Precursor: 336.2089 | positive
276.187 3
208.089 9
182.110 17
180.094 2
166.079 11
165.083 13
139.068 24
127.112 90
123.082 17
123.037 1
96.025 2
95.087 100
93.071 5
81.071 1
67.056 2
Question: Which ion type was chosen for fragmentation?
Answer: [M+H]+
Question: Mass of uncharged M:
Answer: 335.2009
Question: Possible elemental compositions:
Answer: C11H26FN9S (+0.1 ppm), C18H26FN3O2 (+2.1 ppm), C10H25N9O4 (-4.0 ppm), C18H29N3OS (-4.5 ppm), C13H24F3N7 (-8.7 ppm); 22 CHNOPSFCl formulas within 10 ppm
Question: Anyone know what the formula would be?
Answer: C18H26FN3O2
Question: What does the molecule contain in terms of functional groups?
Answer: amide; methoxy; pyridine; piperazine; aryl fluoride
Question: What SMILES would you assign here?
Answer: COC1(C(=O)N2CCN(c3cccc(F)n3)CC2)CCCCCC1
Question: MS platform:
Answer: Bruker timsTOF Pro 2
Question: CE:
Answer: 40 eV
Question: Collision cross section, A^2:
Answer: 179.6
